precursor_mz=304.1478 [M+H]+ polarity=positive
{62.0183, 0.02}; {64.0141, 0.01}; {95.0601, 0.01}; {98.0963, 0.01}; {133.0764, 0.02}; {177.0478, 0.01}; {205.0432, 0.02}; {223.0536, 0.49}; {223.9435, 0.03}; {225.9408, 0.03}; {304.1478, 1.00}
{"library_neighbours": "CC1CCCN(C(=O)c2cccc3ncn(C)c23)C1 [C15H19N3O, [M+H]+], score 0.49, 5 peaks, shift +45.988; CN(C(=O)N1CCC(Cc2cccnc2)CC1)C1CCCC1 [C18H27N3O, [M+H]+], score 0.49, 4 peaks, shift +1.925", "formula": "C16H21N3OS", "smiles": "O=C(c1csc(-c2ccc(C)n2C)n1)N1CCCCC1C", "instrument": "Orbitrap ID-X", "collision_energy": "NCE 20%"}
